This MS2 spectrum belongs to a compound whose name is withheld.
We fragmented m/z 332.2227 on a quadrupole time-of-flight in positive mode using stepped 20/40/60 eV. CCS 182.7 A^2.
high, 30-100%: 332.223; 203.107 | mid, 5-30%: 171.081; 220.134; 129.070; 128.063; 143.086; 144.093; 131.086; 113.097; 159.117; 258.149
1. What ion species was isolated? [M+H]+
2. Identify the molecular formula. C20H29NO3
3. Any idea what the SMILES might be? CCC1CC(NCC2CCCc3ccc(C(=O)OC)cc32)CCO1
